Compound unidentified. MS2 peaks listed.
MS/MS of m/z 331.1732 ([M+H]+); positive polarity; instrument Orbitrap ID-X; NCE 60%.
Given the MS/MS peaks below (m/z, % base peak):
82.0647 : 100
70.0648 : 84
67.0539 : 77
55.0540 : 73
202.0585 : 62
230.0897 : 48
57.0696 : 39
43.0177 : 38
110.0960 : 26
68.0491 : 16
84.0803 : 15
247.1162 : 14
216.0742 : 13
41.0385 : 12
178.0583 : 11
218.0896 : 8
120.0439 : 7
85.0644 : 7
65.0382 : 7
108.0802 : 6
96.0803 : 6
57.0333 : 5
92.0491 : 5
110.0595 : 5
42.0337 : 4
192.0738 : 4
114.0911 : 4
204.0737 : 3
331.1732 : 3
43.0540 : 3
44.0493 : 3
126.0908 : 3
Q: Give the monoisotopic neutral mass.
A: 330.1667
Q: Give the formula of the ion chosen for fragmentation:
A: C15H22F3N4O+
Q: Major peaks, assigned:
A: 82.0647 C5H8N+; 70.0648 C4H8N+; 67.0539 C5H7+
Q: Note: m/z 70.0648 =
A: C4H8N+
Q: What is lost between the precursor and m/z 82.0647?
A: C10H14F3N3O
Q: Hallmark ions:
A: 70.0648 = pyrrolinium (proline/pyrrolidine immonium), 57.0696 = butyl cation
Q: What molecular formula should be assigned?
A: C15H21F3N4O
Q: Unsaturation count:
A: 6
Q: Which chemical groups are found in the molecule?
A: tertiary amine, aniline nitrogen, pyrrolidine, pyrimidine, trifluoromethyl
Q: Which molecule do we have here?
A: 2-methyl-N-[1-(oxan-4-yl)pyrrolidin-3-yl]-6-(trifluoromethyl)pyrimidin-4-amine
Q: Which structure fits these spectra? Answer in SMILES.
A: Cc1nc(NC2CCN(C3CCOCC3)C2)cc(C(F)(F)F)n1
